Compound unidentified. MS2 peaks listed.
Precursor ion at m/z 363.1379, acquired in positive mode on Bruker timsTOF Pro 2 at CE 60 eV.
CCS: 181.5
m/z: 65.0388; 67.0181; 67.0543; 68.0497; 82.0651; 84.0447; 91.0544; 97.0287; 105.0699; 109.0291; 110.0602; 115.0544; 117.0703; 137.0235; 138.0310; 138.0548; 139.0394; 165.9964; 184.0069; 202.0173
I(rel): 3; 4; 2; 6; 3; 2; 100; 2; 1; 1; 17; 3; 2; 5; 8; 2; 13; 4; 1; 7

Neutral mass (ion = [M+H]+): 363.1379 - 1.0073 = 362.1306 Da.
Elemental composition C18H22N2O4S (+1.6 ppm, RDBE 9), picked from 104 formulas within 10 ppm.
Consistent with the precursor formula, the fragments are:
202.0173 C7H8NO4S+, loss of C11H15N
165.9964 C7H4NO2S+, loss of C11H19NO2
110.0602 C6H8NO+, loss of C12H15NO3S
91.0544 C7H7+, loss of C11H16N2O4S
65.0388 C5H5+, loss of C13H18N2O4S
Observed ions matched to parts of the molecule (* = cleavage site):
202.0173 *C(=O)c1c(C)oc(C)c1S(N)(=O)=O
110.0602 *C(=O)NCC1(*)CCC1
65.0388 *CC1(*)CCC1
Hence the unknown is Cc1oc(C)c(S(N)(=O)=O)c1C(=O)NCC1(c2ccccc2)CCC1, corresponding to C18H22N2O4S.
